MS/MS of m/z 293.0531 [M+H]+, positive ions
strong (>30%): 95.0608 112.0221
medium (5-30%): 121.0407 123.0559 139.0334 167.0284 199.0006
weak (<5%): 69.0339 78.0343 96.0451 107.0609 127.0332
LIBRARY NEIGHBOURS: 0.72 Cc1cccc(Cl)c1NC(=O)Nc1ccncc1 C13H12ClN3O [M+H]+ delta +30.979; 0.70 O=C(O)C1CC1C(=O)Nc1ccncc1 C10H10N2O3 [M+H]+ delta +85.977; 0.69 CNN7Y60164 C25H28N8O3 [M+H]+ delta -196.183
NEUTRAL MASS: 292.0453
CANDIDATE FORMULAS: C12H12N4OS2 (+2.0 ppm), C9H16ClF2O4P (+5.3 ppm), C10H9N6O3P (-5.3 ppm); 68 CHNOPSFCl formulas within 10 ppm
FORMULA: C12H12N4OS2
SMILES: O=C(CSc1nnc(C2CC2)s1)Nc1ccncc1
INSTRUMENT: Bruker timsTOF Pro 2
COLLISION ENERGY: 40 eV
CCS: 168.7
